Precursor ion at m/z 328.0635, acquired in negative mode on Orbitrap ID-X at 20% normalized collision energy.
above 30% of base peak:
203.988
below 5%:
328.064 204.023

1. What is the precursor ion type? [M-H]-
2. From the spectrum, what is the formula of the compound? C12H16ClN5O2S
3. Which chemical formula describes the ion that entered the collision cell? C12H15ClN5O2S-
4. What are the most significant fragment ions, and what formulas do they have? 203.988 C7H7ClNO2S-
5. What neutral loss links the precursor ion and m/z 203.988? C5H8N4
6. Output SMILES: Cc1cc(S(=O)(=O)NCc2nc(N(C)C)n[nH]2)ccc1Cl
